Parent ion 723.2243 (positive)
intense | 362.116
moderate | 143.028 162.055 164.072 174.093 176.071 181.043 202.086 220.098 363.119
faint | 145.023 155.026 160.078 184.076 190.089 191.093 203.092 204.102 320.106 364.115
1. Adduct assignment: [2M+H]+
2. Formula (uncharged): C19H20ClNO4
3. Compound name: 6-[3-(2-chloro-5-methylphenoxy)-2-hydroxypropoxy]-1,2,3,4-tetrahydroquinolin-2-one
4. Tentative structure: Cc1ccc(Cl)c(OCC(O)COc2ccc3c(c2)CCC(=O)N3)c1
5. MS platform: Bruker timsTOF Pro 2
6. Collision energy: 60 eV
7. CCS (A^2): 289.6
